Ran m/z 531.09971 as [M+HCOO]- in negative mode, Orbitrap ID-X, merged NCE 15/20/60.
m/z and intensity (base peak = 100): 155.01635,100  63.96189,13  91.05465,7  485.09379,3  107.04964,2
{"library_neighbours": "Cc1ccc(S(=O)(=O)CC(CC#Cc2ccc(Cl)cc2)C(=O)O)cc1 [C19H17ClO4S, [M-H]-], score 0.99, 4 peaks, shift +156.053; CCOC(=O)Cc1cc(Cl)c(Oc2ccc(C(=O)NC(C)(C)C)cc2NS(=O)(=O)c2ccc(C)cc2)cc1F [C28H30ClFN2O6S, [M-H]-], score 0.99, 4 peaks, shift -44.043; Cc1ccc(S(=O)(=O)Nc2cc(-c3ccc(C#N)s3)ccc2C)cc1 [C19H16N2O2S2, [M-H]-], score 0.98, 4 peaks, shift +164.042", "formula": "C24H23ClN2O5S", "fragments": "91.05465 C7H7-, 63.96189 O2S-", "smiles": "c1cc(Cl)ccc1CN(CC(=O)Nc1ccc2c(c1)OCCO2)S(=O)(=O)c1ccc(C)cc1"}
